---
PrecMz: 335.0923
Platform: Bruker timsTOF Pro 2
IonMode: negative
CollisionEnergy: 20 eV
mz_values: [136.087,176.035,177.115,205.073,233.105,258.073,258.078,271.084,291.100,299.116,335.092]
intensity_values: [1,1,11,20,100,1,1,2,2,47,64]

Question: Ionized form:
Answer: [M-H]-
Question: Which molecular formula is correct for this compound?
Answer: C15H17ClN4O3
Question: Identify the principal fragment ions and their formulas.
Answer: 299.116 C15H15N4O3-; 233.105 C11H13N4O2-; 205.073 C9H9N4O2-
Question: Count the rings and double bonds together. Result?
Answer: 9
Question: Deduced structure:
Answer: Cc1cc(N2CCCC(NC(=O)c3ccc(Cl)o3)C2=O)n(C)n1
